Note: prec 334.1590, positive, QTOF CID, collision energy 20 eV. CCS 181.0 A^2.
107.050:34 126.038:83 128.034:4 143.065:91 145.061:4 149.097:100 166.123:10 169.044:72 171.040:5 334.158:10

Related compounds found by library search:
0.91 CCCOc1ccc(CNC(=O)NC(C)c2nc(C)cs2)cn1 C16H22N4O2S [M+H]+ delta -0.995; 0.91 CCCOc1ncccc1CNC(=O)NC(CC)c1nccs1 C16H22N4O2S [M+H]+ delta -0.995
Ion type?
[M+H]+
What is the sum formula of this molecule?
C17H23N3O2S
Fragment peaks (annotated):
169.044 C7H9N2OS+, 166.123 C10H16NO+, 149.097 C10H13O+, 143.065 C6H11N2S+, 126.038 C6H8NS+, 107.050 C7H7O+
Structure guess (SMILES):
Cc1nc(CNC(=O)NCc2ccccc2OC(C)C)sc1C
Proper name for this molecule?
3-[(4,5-dimethyl-1,3-thiazol-2-yl)methyl]-1-{[2-(propan-2-yloxy)phenyl]methyl}urea
